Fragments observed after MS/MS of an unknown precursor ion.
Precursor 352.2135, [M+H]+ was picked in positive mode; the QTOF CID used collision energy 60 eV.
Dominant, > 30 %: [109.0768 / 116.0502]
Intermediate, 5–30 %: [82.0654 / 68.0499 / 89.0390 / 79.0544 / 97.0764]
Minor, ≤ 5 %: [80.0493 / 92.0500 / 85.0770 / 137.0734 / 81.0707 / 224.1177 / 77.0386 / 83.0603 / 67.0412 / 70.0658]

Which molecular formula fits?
C20H25N5O
Structure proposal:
Cc1cc(C)n(CC(=O)N2CCN(Cc3ccc(C#N)cc3)CC2C)n1
